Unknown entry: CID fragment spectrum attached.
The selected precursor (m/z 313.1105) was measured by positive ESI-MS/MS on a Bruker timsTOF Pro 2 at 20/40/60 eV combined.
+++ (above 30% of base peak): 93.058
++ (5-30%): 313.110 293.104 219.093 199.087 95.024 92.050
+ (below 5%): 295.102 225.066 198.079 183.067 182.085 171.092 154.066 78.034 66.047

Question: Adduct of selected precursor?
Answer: [M+H]+
Question: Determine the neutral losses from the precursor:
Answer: FH (hydrogen fluoride) to 293.104
Question: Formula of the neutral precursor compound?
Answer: C16H13FN4O2
Question: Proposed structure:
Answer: O=C(Nc1ccc(OCc2ccccn2)c(F)c1)c1cc[nH]n1
